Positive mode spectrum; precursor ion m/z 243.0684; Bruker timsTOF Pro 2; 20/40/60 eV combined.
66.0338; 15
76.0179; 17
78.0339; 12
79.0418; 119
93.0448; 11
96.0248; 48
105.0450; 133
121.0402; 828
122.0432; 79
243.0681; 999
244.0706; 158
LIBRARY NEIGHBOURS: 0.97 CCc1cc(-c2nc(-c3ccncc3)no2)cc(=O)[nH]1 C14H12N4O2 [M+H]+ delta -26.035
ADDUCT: [M+H]+
CANDIDATE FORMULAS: C14H11ClN2 (+0.2 ppm), C12H7FN4O (+3.0 ppm), C10H12FN2O2P (-3.8 ppm), C12H15FS2 (+5.0 ppm), C8H15FO5S (-5.4 ppm); 22 CHNOPSFCl formulas within 10 ppm
FORMULA: C12H7FN4O
FRAGMENTS: 96.0248 C5H3FN+
SMILES: Fc1cncc(-c2nc(-c3ccncc3)no2)c1
